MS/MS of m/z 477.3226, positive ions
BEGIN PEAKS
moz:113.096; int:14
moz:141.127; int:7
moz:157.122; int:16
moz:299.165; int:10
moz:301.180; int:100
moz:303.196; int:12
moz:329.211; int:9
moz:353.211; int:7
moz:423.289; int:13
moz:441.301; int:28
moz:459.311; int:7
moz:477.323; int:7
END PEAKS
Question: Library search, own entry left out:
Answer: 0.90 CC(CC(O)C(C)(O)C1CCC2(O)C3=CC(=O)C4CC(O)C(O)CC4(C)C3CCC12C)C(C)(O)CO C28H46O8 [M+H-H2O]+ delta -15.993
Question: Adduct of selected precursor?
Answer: [M+H-H2O]+
Question: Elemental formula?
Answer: C28H46O7
Question: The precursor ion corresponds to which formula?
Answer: C28H45O6+
Question: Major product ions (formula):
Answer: 441.301 C28H41O4+, 301.180 C19H25O3+, 157.122 C9H17O2+
Question: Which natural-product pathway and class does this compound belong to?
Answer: Terpenoids; Steroids; Ecdysteroids
Question: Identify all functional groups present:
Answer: ketone, alcohol, steroid-type tetracycle
Question: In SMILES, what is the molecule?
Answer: CC(CC(O)C(C)(O)C1CCC2(O)C3=CC(=O)C4CC(O)C(O)CC4(C)C3CCC12C)C(C)(C)O
Question: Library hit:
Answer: Makisteron-A
Question: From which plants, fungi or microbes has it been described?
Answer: Taxus cuspidata, Rhaponticum carthamoides, Tinospora hainanensis and others
Question: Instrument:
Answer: Orbitrap ID-X
Question: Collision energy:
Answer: NCE 20
